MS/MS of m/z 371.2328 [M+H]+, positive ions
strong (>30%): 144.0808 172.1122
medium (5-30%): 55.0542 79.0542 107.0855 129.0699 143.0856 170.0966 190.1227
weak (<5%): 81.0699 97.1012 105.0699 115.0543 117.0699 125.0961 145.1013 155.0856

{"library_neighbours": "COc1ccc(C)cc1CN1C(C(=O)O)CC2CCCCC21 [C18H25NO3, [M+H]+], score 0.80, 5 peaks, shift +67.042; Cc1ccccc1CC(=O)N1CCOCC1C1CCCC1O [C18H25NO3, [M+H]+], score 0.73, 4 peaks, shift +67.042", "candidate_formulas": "C22H30N2O3 (-0.3 ppm), C14H32ClFN6O2 (-1.1 ppm), C18H34F3O2P (+1.8 ppm), C16H36Cl2N4O (-3.0 ppm); 20 CHNOPSFCl formulas within 5 ppm", "formula": "C22H30N2O3", "fragments": "172.1122 C12H14N+, 170.0966 C12H12N+, 144.0808 C10H10N+, 107.0855 C8H11+, 79.0542 C6H7+", "smiles": "O=C(CCC1CCCC1)NCC(=O)N1CCCC2(C1)OCc1ccccc12", "instrument": "Orbitrap ID-X", "collision_energy": "NCE 60"}
